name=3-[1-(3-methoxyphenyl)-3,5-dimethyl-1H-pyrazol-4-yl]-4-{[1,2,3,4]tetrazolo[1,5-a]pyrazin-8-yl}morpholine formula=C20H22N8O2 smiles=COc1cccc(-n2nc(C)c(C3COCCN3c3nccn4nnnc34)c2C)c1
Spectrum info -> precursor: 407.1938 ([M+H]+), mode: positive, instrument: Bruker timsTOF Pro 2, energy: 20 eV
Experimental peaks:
S, 30-100%:
152.082	203.118 [C12H15N2O+]	379.189
M, 5-30%:
135.067	177.077	205.084 [C8H9N6O+]	215.118 [C13H15N2O+]	228.114 [C13H14N3O+]	229.132 [C14H17N2O+]	243.113 [C14H15N2O2+]	245.129 [C14H17N2O2+]	407.194 [C20H23N8O2+]
CCS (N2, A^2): 198.4
